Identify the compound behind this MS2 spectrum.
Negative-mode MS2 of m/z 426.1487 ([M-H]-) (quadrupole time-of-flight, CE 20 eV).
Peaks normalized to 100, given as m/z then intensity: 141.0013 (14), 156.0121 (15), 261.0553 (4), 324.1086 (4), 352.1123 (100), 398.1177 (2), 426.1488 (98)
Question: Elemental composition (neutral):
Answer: C22H25N3O4S
Question: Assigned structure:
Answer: CCOC(=O)C(NS(=O)(=O)c1ccccc1)c1c(C)nn(Cc2ccccc2)c1C
